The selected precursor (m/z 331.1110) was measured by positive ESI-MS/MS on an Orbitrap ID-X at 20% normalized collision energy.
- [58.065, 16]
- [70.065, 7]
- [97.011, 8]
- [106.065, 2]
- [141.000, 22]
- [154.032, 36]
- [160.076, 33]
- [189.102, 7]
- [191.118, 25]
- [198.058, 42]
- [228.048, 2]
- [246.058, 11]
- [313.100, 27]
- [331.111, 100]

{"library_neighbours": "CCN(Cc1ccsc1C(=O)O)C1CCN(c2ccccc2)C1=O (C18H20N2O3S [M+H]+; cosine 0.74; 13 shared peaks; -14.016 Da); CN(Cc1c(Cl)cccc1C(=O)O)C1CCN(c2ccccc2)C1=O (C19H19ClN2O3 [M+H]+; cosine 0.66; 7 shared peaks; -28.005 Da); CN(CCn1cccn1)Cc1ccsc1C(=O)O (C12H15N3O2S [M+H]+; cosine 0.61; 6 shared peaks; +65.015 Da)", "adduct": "[M+H]+", "formula": "C17H18N2O3S", "precursor_ion": "C17H19N2O3S+", "fragments": "198.058 C9H12NO2S+; 160.076 C10H10NO+; 154.032 C7H8NOS+", "diagnostic_ions": "70.065 = pyrrolinium (proline/pyrrolidine immonium)", "groups": "carboxylic acid, lactam, tertiary amine, benzene ring, thiophene", "smiles": "CN(Cc1ccsc1C(=O)O)C1CCN(c2ccccc2)C1=O"}
